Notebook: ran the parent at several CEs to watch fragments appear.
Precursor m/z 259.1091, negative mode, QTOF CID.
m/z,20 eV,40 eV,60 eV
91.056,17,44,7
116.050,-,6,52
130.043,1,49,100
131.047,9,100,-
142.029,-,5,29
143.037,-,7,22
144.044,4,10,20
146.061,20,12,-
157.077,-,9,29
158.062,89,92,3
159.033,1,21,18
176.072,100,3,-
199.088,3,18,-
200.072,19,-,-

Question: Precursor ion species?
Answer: [M-H]-
Question: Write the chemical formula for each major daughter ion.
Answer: 199.088 C12H11N2O-, 146.061 C9H8NO-, 144.044 C9H6NO-, 130.043 C9H6O-, 116.050 C8H6N-, 91.056 C7H7-
Question: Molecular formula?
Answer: C14H16N2O3
Question: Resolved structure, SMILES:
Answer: C(c1ccccc1C(=O)O)N(C)c1c(C)noc1C
